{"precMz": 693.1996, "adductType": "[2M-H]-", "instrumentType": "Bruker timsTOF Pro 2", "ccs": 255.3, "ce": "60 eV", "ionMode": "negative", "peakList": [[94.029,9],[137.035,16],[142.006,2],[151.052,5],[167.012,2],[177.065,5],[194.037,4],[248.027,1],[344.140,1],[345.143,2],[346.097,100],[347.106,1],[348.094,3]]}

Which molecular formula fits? C17H18ClN3O3
Which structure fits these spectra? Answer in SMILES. COc1ccc(Cl)cc1N1CCC(NC(=O)c2cc[nH]c(=O)c2)C1
Name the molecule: N-[1-(5-chloro-2-methoxyphenyl)pyrrolidin-3-yl]-2-oxo-1,2-dihydropyridine-4-carboxamide
